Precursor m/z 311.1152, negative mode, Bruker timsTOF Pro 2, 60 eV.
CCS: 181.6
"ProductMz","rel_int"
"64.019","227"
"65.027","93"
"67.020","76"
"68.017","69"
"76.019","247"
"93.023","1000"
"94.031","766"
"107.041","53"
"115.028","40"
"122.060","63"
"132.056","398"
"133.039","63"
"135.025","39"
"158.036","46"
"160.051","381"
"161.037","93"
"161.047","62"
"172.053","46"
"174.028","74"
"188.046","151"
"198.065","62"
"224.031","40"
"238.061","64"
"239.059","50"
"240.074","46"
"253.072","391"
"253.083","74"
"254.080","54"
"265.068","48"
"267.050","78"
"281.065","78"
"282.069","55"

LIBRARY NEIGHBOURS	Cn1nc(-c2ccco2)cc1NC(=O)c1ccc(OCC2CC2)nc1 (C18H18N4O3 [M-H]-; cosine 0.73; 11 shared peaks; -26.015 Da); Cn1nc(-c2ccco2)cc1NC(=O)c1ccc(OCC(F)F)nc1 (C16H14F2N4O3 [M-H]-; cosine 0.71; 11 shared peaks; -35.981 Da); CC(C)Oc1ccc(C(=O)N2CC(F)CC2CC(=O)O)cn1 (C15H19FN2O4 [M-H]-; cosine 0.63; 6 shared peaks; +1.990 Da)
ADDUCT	[M-H]-
NEUTRAL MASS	312.1222
FORMULA	C16H16N4O3
FRAGMENTS	253.072 C13H9N4O2-, 188.046 C9H6N3O2-, 160.051 C8H6N3O-, 132.056 C7H6N3-, 94.031 C5H4NO-, 76.019 C5H2N-, 65.027 C4H3N-, 64.019 C4H2N-
SMILES	CCOc1ccc(C(=O)Nc2cc(-c3ccco3)nn2C)cn1
